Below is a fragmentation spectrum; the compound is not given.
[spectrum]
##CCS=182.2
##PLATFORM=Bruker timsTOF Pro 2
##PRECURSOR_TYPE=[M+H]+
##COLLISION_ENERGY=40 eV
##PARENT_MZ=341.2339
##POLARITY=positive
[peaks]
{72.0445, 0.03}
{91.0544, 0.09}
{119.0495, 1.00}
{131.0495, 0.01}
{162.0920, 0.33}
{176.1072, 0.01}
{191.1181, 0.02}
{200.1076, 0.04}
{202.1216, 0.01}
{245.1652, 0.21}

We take [M+H]+, so the intact neutral weighs 341.2339 - 1.0073 = 340.2266 Da.
Mass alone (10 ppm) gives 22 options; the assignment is C20H28N4O, error +0.9 ppm, RDBE 9.
Explained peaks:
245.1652 C15H21N2O+, loss of C5H8N2
200.1076 C13H14NO+, loss of C7H15N3
162.0920 C10H12NO+, loss of C10H17N3
119.0495 C8H7O+, loss of C12H22N4
91.0544 C7H7+, loss of C13H22N4O; benzyl/tropylium
We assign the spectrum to 3-({2-[(3,5-dimethyl-1H-pyrazol-1-yl)methyl]pyrrolidin-1-yl}methyl)-N,N-dimethylbenzamide, formula C20H28N4O, SMILES Cc1cc(C)n(CC2CCCN2Cc2cccc(C(=O)N(C)C)c2)n1.
Stereochemistry: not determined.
